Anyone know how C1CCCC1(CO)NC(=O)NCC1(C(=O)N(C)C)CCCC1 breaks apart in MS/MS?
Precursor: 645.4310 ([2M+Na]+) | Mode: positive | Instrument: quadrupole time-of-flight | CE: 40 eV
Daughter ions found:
> 30 %: 334.2105 [C16H29N3NaO3+] | 5–30 %: 219.1111 [C10H16N2NaO2+] | ≤ 5 %: 138.0895 [C6H13NNaO+]
